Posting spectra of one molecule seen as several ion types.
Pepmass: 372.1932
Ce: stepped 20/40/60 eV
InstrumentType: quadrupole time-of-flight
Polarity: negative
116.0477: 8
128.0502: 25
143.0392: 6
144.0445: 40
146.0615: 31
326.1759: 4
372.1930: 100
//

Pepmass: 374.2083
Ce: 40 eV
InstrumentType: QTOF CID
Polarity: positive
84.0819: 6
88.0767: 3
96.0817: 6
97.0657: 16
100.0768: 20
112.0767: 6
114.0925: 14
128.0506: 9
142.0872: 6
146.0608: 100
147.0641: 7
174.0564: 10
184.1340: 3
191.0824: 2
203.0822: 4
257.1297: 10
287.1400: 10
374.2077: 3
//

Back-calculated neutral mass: 373.2005 from 372.1932 as [M-H]-, 373.2010 from 374.2083 as [M+H]+.
1. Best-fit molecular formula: C20H27N3O4
2. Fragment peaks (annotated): from the [M+H]+ precursor, 257.1297 C15H17N2O2+, 146.0608 C9H8NO+, 114.0925 C6H12NO+, 100.0768 C5H10NO+, 97.0657 C6H9O+
3. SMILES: O=C(CC1C(=O)Nc2ccccc21)NCC(C1CCOC1)N1CCOCC1
